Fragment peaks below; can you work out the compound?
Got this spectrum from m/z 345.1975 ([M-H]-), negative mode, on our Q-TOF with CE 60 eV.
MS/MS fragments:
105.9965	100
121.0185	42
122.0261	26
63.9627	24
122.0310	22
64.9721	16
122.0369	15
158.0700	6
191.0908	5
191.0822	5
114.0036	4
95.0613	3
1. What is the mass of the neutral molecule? 346.2039
2. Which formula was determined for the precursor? C15H29N4O3S-
3. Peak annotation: 105.9965 C2H4NO2S-; 64.9721 HO2S-; 63.9627 O2S-
4. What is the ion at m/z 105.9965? C2H4NO2S-
5. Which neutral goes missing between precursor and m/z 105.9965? C13H25N3O
6. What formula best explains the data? C15H30N4O3S
7. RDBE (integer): 3
8. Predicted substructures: tertiary amine, sulfonamide, urea, pyrrolidine
9. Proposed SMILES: CC(C)NS(=O)(=O)C1CCN(C(=O)NC2CCC(N(C)C)C2)C1
10. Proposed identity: N-[3-(dimethylamino)cyclopentyl]-3-[(propan-2-yl)sulfamoyl]pyrrolidine-1-carboxamide
